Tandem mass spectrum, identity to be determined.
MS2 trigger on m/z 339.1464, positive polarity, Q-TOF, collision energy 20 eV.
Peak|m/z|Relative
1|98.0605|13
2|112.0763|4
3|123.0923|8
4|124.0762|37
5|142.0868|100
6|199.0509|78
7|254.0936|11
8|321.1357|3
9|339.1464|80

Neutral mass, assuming [M+H]+: 339.1464 - 1.0073 = 338.1391 Da.
Note: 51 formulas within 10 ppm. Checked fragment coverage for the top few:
C11H18N10OS +1.6 ppm, 100%
C18H18N4O3 +3.6 ppm, 100%
C10H22N6O5S +5.6 ppm, 100%
Tied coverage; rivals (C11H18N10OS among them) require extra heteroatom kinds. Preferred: C18H18N4O3, +3.6 ppm, RDBE 12.
Annotated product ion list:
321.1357 C18H17N4O2+, loss of water (H2O)
254.0936 C14H12N3O2+, loss of C4H7NO
199.0509 C11H7N2O2+, loss of C7H12N2O
124.0762 C7H10NO+, loss of C11H9N3O2
123.0923 C7H11N2+, loss of C11H8N2O3
112.0763 C6H10NO+, loss of C12H9N3O2
98.0605 C5H8NO+, loss of C13H11N3O2
Cleavage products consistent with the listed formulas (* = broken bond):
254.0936 *C1CN(C(=O)c2cccc(Oc3cnccn3)c2)C1
199.0509 *C(=O)c1cccc(Oc2cnccn2)c1
124.0762 *CC(C*)N1CCCC1=O
98.0605 *C(*)N1CCCC1=O
Formula C18H18N4O3 - structure C1(=O)CCCN1C1CN(C(=O)c2cccc(Oc3cnccn3)c2)C1.
